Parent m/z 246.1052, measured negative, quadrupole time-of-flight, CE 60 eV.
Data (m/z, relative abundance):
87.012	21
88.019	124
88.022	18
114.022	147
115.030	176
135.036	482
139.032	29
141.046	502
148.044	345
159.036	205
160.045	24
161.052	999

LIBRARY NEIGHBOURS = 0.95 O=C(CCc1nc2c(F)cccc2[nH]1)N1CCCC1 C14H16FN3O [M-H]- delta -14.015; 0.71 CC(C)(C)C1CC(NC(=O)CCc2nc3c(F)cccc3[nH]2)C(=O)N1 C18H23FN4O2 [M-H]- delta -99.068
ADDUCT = [M-H]-
NEUTRAL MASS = 247.1121
CANDIDATE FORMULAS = C13H14FN3O (+1.6 ppm), C10H15F2N3O2 (-3.1 ppm), C11H19FNO2P (-5.1 ppm), C8H14F5N3 (+6.8 ppm), C7H16F3N3O3 (-7.7 ppm); 12 CHNOPSFCl formulas within 10 ppm
FORMULA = C13H14FN3O
NAME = N-cyclopropyl-3-(4-fluoro-1H-1,3-benzodiazol-2-yl)propanamide
SMILES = O=C(CCc1nc2c(F)cccc2[nH]1)NC1CC1
